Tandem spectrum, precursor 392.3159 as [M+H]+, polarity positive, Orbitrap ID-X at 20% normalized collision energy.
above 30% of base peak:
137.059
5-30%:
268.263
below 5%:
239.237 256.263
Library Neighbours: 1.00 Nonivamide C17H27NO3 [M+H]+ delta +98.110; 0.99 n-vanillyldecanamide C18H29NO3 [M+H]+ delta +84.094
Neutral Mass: 391.3086
Formula: C24H41NO3
Fragments: 268.263 C17H34NO+, 239.237 C16H31O+, 137.059 C8H9O2+
Smiles: CCCCCCCCCCCCCCCC(=O)NCc1ccc(O)c(OC)c1
Name: Palvanil
